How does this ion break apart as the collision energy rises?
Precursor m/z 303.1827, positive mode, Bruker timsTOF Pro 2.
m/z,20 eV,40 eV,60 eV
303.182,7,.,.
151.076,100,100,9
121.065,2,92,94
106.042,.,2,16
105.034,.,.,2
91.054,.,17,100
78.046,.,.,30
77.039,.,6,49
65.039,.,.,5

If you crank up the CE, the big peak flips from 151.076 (C9H11O2+) to 91.054 (C7H7+).
Which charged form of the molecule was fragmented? [M+H]+
Molecular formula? C16H22N4O2
What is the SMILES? COc1ccc(CNCc2nnc3n2CCCC3)c(OC)c1
